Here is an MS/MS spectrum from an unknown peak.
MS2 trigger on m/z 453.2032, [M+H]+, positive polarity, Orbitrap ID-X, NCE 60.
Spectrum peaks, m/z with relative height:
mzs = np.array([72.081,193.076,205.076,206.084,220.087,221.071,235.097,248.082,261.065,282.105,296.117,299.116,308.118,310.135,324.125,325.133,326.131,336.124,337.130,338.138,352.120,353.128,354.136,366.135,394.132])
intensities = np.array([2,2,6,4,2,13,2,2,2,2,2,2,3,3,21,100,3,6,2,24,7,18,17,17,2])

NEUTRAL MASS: 452.1961
FRAGMENTS: 366.135 C22H16N5O+, 354.136 C21H16N5O+, 352.120 C21H14N5O+, 336.124 C21H14N5+, 324.125 C20H14N5+, 221.071 C14H9N2O+, 206.084 C14H10N2+, 205.076 C14H9N2+
FORMULA: C26H24N6O2
SMILES: CC(C)NC(=O)COc1cccc(-c2nc(Nc3ccc4[nH]ncc4c3)c3ccccc3n2)c1
